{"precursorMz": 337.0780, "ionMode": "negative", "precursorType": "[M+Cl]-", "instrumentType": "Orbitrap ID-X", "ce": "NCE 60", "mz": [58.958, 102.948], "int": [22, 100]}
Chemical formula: C16H18N2O2S.
